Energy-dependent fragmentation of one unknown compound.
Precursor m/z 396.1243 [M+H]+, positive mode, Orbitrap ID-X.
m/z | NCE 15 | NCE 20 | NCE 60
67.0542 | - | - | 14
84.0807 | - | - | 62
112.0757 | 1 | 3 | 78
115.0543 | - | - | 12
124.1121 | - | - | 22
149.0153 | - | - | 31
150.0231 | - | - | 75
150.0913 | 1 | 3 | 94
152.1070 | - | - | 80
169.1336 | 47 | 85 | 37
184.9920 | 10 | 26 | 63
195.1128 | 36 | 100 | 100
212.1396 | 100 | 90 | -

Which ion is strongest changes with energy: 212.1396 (C10H18N3O2+) at the low end, 195.1128 (C10H15N2O2+) at the high end.
fragments	212.1396 C10H18N3O2+; 195.1128 C10H15N2O2+; 184.9920 C9H7Cl2+; 169.1336 C9H17N2O+; 152.1070 C9H14NO+; 150.0913 C9H12NO+; 150.0231 C9H7Cl+; 149.0153 C9H6Cl+
formula	C19H23Cl2N3O2
smiles	O=C1CC(C2CCCCN2C(=O)NC2CCc3c2ccc(Cl)c3Cl)CN1
